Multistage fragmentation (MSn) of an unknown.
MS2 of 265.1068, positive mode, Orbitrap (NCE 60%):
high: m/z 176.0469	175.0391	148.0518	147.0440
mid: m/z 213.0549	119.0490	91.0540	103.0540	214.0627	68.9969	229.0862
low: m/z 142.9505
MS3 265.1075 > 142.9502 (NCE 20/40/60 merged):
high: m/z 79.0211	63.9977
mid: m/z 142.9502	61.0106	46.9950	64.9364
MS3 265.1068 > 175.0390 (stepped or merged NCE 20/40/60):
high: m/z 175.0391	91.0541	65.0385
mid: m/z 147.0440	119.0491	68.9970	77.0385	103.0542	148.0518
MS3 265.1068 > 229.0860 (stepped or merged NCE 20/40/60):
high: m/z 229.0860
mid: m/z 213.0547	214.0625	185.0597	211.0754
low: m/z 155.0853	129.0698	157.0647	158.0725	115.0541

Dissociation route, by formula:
C14H17O5+ -(C4H10O2)-> C10H7O3+
C14H17O5+ -(H4O2)-> C14H13O3+
Adduct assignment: [M+H]+
What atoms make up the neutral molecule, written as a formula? C14H16O5
Annotated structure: Oc1cc2oc(=O)ccc2cc1CC(O)C(C)(C)O
Compound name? (+)-Peusedanol
List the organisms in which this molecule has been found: Peucedanum japonicum
